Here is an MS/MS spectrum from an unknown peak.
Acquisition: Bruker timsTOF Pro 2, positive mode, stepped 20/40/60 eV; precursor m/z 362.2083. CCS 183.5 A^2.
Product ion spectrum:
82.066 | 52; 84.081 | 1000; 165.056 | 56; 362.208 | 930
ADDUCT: [M+H]+
FORMULA: C19H27N3O4
NAME: 1-(2,3-dimethoxybenzoyl)-4-(1-methylpyrrolidine-2-carbonyl)piperazine
SMILES: COc1cccc(C(=O)N2CCN(C(=O)C3CCCN3C)CC2)c1OC
